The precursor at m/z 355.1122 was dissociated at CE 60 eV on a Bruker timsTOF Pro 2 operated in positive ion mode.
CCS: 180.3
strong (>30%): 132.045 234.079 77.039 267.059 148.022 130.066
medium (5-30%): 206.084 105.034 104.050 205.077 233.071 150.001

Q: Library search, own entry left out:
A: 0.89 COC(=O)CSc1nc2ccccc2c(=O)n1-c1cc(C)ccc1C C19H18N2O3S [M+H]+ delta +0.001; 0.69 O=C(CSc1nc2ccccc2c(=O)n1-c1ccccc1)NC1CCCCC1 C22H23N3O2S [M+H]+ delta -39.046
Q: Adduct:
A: [M+H]+
Q: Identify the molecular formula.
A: C19H18N2O3S
Q: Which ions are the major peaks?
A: 267.059 C15H11N2OS+, 234.079 C15H10N2O+, 233.071 C15H9N2O+, 205.077 C14H9N2+, 77.039 C6H5+
Q: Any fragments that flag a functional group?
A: 77.039 = phenyl
Q: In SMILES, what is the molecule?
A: COC(=O)CSc1nc2ccccc2c(=O)n1-c1cccc(C)c1C
